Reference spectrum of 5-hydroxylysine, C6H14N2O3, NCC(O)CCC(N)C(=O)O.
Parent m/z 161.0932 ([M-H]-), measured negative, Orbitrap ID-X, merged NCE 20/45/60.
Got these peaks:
strong (>30%): 161.0925
medium (5-30%): 143.0819
weak (<5%): 115.0871 125.0715 141.0664 159.0769
